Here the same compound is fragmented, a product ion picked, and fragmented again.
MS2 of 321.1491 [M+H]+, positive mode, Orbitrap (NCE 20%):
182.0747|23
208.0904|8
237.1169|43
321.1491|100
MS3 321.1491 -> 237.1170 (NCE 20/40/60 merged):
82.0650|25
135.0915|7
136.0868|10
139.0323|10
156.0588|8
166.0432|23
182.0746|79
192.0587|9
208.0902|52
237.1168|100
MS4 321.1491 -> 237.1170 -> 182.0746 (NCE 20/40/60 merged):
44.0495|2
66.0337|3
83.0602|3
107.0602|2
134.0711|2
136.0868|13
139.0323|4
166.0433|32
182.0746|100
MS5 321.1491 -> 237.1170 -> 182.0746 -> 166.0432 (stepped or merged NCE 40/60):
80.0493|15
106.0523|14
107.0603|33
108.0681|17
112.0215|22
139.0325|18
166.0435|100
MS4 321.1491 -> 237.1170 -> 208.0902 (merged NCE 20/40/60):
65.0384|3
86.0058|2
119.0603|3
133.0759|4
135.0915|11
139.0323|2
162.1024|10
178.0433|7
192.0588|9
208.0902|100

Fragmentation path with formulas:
C14H21N6OS+ -(C3H4N2O)-> C11H17N4S+ -(C3H5N)-> C8H12N3S+ -(CH4)-> C7H8N3S+
C14H21N6OS+ -(C3H4N2O)-> C11H17N4S+ -(CH3N)-> C10H14N3S+
Formula	C14H20N6OS
Smiles	CSc1ncc(C)c(N2CCN(Cc3noc(C)n3)CC2)n1
